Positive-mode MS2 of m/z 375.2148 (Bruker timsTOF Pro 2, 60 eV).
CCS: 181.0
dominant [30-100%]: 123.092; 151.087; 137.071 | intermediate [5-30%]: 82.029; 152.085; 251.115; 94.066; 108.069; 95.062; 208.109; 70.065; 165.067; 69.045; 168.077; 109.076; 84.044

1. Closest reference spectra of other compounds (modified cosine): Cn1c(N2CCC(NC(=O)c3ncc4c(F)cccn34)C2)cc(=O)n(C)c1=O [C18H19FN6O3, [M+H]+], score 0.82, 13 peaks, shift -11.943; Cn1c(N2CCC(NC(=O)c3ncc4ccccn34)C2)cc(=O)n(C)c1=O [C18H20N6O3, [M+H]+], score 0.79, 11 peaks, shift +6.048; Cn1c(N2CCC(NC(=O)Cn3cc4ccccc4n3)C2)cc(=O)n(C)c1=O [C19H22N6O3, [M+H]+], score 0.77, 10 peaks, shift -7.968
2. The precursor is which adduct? [M+H]+
3. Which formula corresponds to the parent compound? C18H26N6O3
4. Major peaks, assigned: 151.087 C8H11N2O+; 137.071 C7H9N2O+; 123.092 C7H11N2+
5. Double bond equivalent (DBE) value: 9
6. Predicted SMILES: CCc1cc(CC(=O)NC2CCN(c3cc(=O)n(C)c(=O)n3C)C2)n(C)n1
